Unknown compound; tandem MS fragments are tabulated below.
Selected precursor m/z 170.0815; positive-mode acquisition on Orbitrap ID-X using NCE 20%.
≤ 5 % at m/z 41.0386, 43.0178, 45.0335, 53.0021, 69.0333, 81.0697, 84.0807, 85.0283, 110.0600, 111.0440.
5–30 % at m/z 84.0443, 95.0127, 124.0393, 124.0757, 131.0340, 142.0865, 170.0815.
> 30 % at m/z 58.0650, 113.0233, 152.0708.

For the [M+H]+ case the neutral comes to 170.0815 - 1.0073 = 169.0742 Da.
5 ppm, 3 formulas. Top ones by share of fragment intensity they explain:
C8H11NO3 +2.0 ppm, 94%
C6H13F2NS +3.2 ppm, 61%
C5H12FNO4 -4.8 ppm, 29%
The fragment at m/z 152.0708 argues against C6H13F2NS, since only C8H11NO3 gives a fit, namely C8H10NO2+.
C8H11NO3 (+2.0 ppm, RDBE 4) gives the best fit to the product ions.
Fragment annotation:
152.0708 C8H10NO2+, loss of water (H2O)
124.0757 C7H10NO+, loss of formic acid (or H2O + CO) (CH2O2)
113.0233 C5H5O3+, loss of C3H7N
95.0127 C5H3O2+, loss of C3H9NO
58.0650 C3H8N+, loss of C5H4O3
Product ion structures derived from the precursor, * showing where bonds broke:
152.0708 *C(=O)C1(C(=O)NC2CC2)CC1
124.0757 *C1(C(=O)NC2CC2)CC1
113.0233 *C(=O)C1(C(=O)O)CC1
95.0127 *C(=O)C1(C(*)=O)CC1
Formula C8H11NO3 - structure O=C(NC1CC1)C1(C(=O)O)CC1.
